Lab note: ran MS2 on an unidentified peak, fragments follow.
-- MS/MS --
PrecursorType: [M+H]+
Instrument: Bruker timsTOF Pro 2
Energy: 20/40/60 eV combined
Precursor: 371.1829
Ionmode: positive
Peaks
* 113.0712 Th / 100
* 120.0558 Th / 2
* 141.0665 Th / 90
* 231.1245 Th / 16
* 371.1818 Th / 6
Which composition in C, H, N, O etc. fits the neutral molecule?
C18H22N6O3
Proposed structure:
O=C(CN1CCCNC1=O)N1CCC(c2nc(-c3ccccn3)no2)CC1
